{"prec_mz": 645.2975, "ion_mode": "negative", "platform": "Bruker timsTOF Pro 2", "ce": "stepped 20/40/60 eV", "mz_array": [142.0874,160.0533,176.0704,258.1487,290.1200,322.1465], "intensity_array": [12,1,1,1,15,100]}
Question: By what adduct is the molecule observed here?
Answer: [2M-H]-
Question: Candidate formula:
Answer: C17H22FNO4
Question: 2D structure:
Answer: COc1cccc(CCC(=O)N2CCC(CC(=O)O)CC2)c1F
